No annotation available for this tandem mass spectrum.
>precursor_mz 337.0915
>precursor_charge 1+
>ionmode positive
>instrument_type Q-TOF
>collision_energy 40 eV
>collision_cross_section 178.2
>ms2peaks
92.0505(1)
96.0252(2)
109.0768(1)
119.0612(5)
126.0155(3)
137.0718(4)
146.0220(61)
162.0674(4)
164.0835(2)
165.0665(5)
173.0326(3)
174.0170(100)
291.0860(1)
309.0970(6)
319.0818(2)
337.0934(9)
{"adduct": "[M+H]+", "neutral_mass": "336.0834", "precursor_ion": "C15H12F3N4O2+", "fragments": "309.0970 C14H12F3N4O+; 174.0170 C7H3F3NO+; 173.0326 C7H4F3N2+; 146.0220 C6H3F3N+", "neutral_losses": "CO (carbon monoxide) to 309.0970", "formula": "C15H11F3N4O2", "rdbe": "11", "groups": "amide, pyridine, furan, pyrazole, trifluoromethyl", "smiles": "Cn1nc(-c2ccco2)cc1NC(=O)c1ccc(C(F)(F)F)nc1"}
